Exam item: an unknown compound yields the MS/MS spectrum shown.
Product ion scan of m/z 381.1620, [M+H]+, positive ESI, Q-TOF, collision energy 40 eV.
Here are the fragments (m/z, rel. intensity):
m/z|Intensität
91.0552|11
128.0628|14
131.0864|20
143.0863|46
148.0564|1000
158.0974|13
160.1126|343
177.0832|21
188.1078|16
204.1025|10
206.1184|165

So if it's [M+H]+, the molecule itself is 381.1620 - 1.0073 = 380.1547 Da.
Elemental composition C22H21FN2O3 (+2.9 ppm, RDBE 13), picked from 103 formulas within 10 ppm.
Peak-by-peak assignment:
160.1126 C11H14N+, loss of C11H8FNO3
148.0564 C9H7FN+, loss of C13H15NO3
Cleaved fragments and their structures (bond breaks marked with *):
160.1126 *N1CCC(*)(c2ccccc2)CC1
148.0564 *Cc1c[nH]c2ccc(F)cc12
Solution: 1-[2-(5-fluoro-1H-indol-3-yl)acetyl]-4-phenylpiperidine-4-carboxylic acid (C22H21FN2O3), SMILES C1CC(C(=O)O)(c2ccccc2)CCN1C(=O)Cc1c[nH]c2ccc(F)cc12.
